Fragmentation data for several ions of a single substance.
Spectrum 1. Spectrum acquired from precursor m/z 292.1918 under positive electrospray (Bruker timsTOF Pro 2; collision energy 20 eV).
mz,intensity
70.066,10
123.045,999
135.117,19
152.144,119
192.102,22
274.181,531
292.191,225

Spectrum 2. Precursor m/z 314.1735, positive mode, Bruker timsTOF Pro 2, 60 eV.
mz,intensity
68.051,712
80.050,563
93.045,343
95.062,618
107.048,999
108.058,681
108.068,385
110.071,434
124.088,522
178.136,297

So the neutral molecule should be 291.1845 from 292.1918 as [M+H]+, 291.1843 from 314.1735 as [M+Na]+.
Question: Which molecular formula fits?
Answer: C17H25NO3
Question: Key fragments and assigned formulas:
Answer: from the [M+H]+ precursor, 274.181 C17H24NO2+; 152.144 C10H18N+; 123.045 C7H7O2+
Question: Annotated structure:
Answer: Cc1coc(C)c1C(=O)N1CCCC1C1CCCCC1O
